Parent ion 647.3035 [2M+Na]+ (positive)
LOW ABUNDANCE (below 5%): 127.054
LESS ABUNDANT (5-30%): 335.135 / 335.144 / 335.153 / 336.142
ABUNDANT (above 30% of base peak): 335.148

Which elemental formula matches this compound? C17H20N4O2. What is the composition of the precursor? C34H40N8NaO4+. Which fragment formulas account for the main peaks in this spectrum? 335.148 C17H20N4NaO2+. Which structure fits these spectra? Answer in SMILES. Cc1cc(C)n(CC(=O)Nc2ccc(N3CCCC3=O)cc2)n1. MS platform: Bruker timsTOF Pro 2. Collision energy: 40 eV.
